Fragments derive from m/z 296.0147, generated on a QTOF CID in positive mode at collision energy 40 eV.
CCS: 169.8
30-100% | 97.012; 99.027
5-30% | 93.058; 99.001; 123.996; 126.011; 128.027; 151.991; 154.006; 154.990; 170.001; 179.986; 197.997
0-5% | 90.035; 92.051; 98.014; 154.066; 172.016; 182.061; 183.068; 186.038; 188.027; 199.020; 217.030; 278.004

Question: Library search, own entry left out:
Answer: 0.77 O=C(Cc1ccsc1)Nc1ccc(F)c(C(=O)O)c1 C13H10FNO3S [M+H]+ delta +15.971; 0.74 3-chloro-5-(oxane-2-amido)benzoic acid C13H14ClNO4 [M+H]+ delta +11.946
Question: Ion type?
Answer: [M+H]+
Question: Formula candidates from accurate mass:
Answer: C13H10ClNO3S (+1.5 ppm), C12H10NO4PS (+2.1 ppm), C11H3F6NO2 (+2.1 ppm), C11H6FN3O4S (+3.8 ppm), C12H7F2N3S2 (+8.4 ppm); 61 CHNOPSFCl formulas within 10 ppm
Question: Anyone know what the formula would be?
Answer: C13H10ClNO3S
Question: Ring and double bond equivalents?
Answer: 9
Question: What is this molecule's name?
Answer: 3-chloro-5-[2-(thiophen-2-yl)acetamido]benzoic acid
Question: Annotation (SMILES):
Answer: O=C(Cc1cccs1)Nc1cc(Cl)cc(C(=O)O)c1
